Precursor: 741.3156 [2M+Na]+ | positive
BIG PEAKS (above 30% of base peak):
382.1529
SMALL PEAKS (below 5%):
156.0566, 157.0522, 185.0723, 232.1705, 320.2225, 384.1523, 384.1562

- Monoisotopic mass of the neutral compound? 359.1634
- What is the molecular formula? C22H21N3O2
- Report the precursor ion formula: C44H42N6NaO4+
- Annotate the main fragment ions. 382.1529 C22H21N3NaO2+
- Any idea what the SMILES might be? C1(C(=O)Nc2ccccn2)CCCN(C(=O)c2cccc3ccccc23)C1
- Which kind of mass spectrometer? Bruker timsTOF Pro 2
- CE: 60 eV
- CCS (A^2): 268.9
